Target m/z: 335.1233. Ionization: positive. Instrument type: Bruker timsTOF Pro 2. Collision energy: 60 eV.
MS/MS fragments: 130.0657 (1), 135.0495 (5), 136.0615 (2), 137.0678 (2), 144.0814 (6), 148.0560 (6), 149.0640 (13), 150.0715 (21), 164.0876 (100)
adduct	[M+H]+
neutral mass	334.1151
precursor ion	C17H20FN2O2S+
fragments	164.0876 C10H11FN+, 150.0715 C9H9FN+, 148.0560 C9H7FN+
formula	C17H19FN2O2S
rdbe	9
groups	aniline nitrogen; sulfonamide; benzene ring; aryl fluoride
smiles	Cc1cc(F)c2c(c1)CCCN2Cc1ccccc1S(N)(=O)=O
